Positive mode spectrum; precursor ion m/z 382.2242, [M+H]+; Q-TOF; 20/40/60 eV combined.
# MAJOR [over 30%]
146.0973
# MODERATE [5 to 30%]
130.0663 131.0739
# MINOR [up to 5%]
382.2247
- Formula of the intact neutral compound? C21H27N5O2
- Formula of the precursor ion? C21H28N5O2+
- Structural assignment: CC1(C)Nc2ccccc2C1NC(=O)c1cc2n(n1)CC1(CCNCC1)OC2
